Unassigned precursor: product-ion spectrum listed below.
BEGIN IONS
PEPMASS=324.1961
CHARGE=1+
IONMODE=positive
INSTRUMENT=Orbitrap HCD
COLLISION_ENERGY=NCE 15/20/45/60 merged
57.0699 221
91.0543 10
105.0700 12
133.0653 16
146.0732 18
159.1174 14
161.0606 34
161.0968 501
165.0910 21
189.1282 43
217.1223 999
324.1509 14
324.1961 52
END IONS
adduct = [M+H]+
formula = C21H25NO2
smiles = Cc1ccccc1NC(=O)CCC(=O)c1ccc(C(C)(C)C)cc1
